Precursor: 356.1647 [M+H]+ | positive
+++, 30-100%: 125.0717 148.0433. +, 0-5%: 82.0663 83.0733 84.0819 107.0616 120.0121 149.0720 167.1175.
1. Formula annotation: C16H25N3O4S
2. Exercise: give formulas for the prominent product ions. 148.0433 C5H10NO2S+, 125.0717 C6H9N2O+, 120.0121 C3H6NO2S+, 83.0733 C5H9N+, 82.0663 C5H8N+
3. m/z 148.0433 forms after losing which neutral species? C11H16N2O2
4. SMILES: Cc1cnc(OC(C)C)c(NC(=O)CC2CS(=O)(=O)CCN2C)c1
5. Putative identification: 2-(4-methyl-1,1-dioxo-1lambda6-thiomorpholin-3-yl)-N-[5-methyl-2-(propan-2-yloxy)pyridin-3-yl]acetamide
6. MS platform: Bruker timsTOF Pro 2
7. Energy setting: 40 eV
8. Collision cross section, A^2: 194.2
